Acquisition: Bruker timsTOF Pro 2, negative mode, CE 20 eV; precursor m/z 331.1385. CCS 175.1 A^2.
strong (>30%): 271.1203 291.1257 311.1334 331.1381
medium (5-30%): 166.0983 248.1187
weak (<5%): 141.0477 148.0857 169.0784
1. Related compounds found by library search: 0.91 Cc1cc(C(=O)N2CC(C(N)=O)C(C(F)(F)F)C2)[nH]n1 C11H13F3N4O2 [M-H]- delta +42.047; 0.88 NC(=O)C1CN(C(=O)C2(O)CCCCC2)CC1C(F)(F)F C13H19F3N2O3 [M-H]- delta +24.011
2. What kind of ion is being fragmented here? [M-H]-
3. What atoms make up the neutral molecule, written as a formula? C14H19F3N4O2
4. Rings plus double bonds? 6
5. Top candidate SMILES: CC(C)(C)c1cc(C(=O)N2CC(C(N)=O)C(C(F)(F)F)C2)[nH]n1
